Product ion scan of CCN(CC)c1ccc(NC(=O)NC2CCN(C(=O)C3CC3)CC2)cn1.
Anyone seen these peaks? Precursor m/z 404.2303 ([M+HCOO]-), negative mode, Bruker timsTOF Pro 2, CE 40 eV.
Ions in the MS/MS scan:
- tall (>30%): 135.080 164.119
- medium (5-30%): 120.057
